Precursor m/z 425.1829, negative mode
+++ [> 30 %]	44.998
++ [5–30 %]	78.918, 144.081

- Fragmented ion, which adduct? [M+HCOO]-
- State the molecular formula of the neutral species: C21H24N4O3
- Top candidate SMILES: CCOc1cc(CNC(=O)c2cn(-c3ccc(C)c(C)c3)nn2)ccc1OC
- Instrument: Orbitrap ID-X
- Energy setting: NCE 60%
